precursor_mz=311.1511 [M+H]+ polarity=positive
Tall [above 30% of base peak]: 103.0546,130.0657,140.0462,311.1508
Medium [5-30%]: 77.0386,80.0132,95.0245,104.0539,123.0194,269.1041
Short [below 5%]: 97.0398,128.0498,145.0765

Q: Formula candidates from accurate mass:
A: C8H20FN8O2P (+2.4 ppm), C15H23N2O3P (-2.6 ppm), C17H18N4O2 (+2.7 ppm), C16H23ClN2O2 (-3.2 ppm), C15H28Cl2O2 (-9.1 ppm); 32 CHNOPSFCl formulas within 10 ppm
Q: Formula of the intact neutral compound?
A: C17H18N4O2
Q: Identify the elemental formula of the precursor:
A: C17H19N4O2+
Q: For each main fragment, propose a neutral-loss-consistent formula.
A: 269.1041 C14H13N4O2+, 140.0462 C5H6N3O2+, 130.0657 C9H8N+, 123.0194 C5H3N2O2+, 103.0546 C8H7+
Q: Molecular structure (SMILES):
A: CCCn1nc(C(=O)NC(C)c2ccc(C#N)cc2)ccc1=O
Q: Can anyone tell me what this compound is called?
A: N-[1-(4-cyanophenyl)ethyl]-6-oxo-1-propyl-1,6-dihydropyridazine-3-carboxamide
Q: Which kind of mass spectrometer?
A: Bruker timsTOF Pro 2
Q: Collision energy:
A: 20/40/60 eV combined
Q: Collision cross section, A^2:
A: 187.2
